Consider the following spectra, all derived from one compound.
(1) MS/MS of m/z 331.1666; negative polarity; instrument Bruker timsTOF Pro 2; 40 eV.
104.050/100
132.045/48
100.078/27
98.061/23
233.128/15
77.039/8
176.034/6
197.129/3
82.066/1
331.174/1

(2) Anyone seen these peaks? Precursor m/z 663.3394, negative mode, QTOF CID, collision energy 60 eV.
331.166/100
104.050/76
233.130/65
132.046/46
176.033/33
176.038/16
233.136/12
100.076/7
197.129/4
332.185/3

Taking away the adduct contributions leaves 332.1739 from 331.1666 as [M-H]-; 332.1733 from 663.3394 as [2M-H]-.
- MolecularFormula: C18H24N2O4
- Major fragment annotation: from the [2M-H]- precursor, 331.166 C18H23N2O4-; 233.130 C13H17N2O2-; 132.046 C8H6NO-; 104.050 C7H6N-; 100.076 C5H10NO-
- In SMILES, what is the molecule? OC(=O)c1cccc(CNC(=O)N2CCC(OC3CCC3)CC2)c1
